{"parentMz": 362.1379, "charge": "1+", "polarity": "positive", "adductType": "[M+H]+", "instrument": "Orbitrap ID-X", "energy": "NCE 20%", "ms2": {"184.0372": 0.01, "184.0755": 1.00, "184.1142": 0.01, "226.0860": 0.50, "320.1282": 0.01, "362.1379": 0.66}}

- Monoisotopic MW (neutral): 361.1314
- Elemental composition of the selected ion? C22H20NO4+
- Assign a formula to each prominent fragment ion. 226.0860 C14H12NO2+, 184.0755 C12H10NO+
- What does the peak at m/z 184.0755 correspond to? C12H10NO+
- What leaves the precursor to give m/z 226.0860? C8H8O2
- Formula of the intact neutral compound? C22H19NO4
- RDB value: 14
- Compound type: Diphenylmethanes
- What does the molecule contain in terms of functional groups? ester; benzene ring; pyridine
- Inferred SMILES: CC(=O)Oc1ccc(C(c2ccc(OC(C)=O)cc2)c2ccccn2)cc1
- What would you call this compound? bisacodyl
